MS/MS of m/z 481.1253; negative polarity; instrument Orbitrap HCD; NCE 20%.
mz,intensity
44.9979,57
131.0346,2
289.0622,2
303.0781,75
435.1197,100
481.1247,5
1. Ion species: [M+HCOO]-
2. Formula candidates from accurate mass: C15H21F5N2O7 (+0.5 ppm), C14H28ClF2N4O3PS (-1.2 ppm), C15H30ClO10P (+1.3 ppm), C22H25ClO7 (-4.1 ppm); 133 CHNOPSFCl formulas within 5 ppm
3. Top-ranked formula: C22H25ClO7
4. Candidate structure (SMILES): CCOc1ccc(Cc2cc(C34OCC(CO)(O3)C(O)C(O)C4O)ccc2Cl)cc1
5. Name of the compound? Ertugliflozin
